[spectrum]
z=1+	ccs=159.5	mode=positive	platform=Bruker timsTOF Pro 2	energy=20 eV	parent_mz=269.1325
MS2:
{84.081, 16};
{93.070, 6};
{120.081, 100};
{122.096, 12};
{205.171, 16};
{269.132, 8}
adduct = [M+H]+
formula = C13H20N2O2S
rdbe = 5
smiles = Cc1cc(C)cc(NS(=O)(=O)N2CCCCC2)c1
